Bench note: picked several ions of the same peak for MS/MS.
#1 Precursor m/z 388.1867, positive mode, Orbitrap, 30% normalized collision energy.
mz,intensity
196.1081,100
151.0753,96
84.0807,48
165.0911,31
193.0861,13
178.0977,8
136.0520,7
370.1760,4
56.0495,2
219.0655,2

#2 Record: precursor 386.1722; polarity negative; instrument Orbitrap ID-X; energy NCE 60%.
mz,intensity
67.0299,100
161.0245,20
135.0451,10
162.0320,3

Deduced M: 387.1794 from 388.1867 as [M+H]+, 387.1795 from 386.1722 as [M-H]-.
Composition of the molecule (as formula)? C20H25N3O5. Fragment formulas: from the [M+H]+ precursor, 196.1081 C9H14N3O2+; 193.0861 C11H13O3+; 165.0911 C10H13O2+; 151.0753 C9H11O2+; 84.0807 C5H10N+. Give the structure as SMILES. N1(C(=O)CCc2cccc(OC)c2OC)CCC(n2cc(C(=O)O)cn2)CC1.
